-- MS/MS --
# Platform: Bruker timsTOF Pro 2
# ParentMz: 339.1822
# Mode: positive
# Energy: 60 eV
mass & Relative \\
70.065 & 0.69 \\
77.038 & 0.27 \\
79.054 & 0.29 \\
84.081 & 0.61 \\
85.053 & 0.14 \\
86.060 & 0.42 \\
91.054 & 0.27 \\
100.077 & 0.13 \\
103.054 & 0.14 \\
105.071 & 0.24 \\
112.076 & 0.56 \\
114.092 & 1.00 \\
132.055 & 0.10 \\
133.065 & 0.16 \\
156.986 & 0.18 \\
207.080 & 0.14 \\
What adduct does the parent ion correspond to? [M+H]+
Give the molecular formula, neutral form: C19H22N4O2
Structure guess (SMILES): N#Cc1ccnc(NCc2cccc(OCCN3CCOCC3)c2)c1
